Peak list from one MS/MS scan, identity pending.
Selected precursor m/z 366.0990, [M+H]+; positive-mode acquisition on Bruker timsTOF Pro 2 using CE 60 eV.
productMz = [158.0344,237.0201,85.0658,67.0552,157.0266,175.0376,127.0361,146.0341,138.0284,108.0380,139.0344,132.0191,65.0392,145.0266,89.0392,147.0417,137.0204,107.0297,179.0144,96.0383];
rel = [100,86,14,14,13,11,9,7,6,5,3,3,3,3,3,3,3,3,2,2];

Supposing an [M+H]+ ion, M works out to 366.0990 - 1.0073 = 365.0917 Da.
Accurate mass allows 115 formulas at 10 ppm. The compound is C15H18F3NO4S (+2.4 ppm, 6 rings plus double bonds).
Breaking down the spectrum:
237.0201 C9H8F3O2S+, loss of C6H11NO2
175.0376 C8H9F2S+, loss of C7H10FNO4
158.0344 C8H5F3+, loss of C7H14NO4S
157.0266 C8H4F3+, loss of C7H15NO4S
146.0341 C7H5F3+, loss of C8H14NO4S
85.0658 C5H9O+, loss of C10H10F3NO3S
67.0552 C5H7+, loss of C10H12F3NO4S
Product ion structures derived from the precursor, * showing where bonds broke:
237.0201 *Cc1cc(C(F)(F)F)cc(S(C)(=O)=O)c1
158.0344 *Cc1cc(*)cc(C(F)(F)F)c1
157.0266 *Cc1cc(*)cc(C(F)(F)F)c1
146.0341 *c1cc(*)cc(C(F)(F)F)c1
Answer: N-{[3-methanesulfonyl-5-(trifluoromethyl)phenyl]methyl}oxane-4-carboxamide; C15H18F3NO4S; C1COCCC1C(=O)NCc1cc(C(F)(F)F)cc(S(C)(=O)=O)c1
